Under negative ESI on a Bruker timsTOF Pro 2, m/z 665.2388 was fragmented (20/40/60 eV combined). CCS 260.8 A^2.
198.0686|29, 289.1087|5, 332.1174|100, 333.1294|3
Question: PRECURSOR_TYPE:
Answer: [2M-H]-
Question: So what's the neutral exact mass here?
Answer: 333.1226
Question: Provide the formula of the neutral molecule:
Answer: C18H15N5O2
Question: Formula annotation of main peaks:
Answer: 198.0686 C11H8N3O-
Question: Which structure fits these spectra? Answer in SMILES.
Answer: n1[nH]c(-c2ccco2)cc1C(=O)Nc1cccc(-c2ncc(C)[nH]2)c1
